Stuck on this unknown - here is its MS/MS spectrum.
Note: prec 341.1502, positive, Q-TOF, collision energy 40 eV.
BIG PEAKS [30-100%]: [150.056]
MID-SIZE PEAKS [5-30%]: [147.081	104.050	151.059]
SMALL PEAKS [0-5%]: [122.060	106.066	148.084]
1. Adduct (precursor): [M+H]+
2. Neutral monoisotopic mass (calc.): 340.1423
3. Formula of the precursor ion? C19H21N2O4+
4. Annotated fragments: 150.056 C8H8NO2+; 147.081 C10H11O+; 104.050 C7H6N+
5. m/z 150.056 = C8H8NO2+
6. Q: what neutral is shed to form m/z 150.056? C11H13NO2
7. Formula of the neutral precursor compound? C19H20N2O4
8. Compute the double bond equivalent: 11
9. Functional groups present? carboxylic acid; amide; benzene ring; pyridine
10. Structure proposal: O=C(Cc1ccc2c(c1)CCCO2)NC(Cc1ccncc1)C(=O)O
